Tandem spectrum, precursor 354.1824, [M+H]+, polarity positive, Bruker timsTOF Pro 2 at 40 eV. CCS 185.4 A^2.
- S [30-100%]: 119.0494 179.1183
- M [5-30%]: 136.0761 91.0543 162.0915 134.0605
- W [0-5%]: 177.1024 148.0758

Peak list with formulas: 179.1183 C10H15N2O+; 177.1024 C10H13N2O+; 162.0915 C10H12NO+; 136.0761 C8H10NO+; 134.0605 C8H8NO+; 119.0494 C8H7O+; 91.0543 C7H7+. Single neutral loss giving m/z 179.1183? C10H9NO2. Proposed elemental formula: C20H23N3O3. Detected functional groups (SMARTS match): amide; phenol; aniline nitrogen; benzene ring; piperazine. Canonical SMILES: Cc1ccc(C(=O)NCC(=O)N2CCN(c3ccc(O)cc3)CC2)cc1.
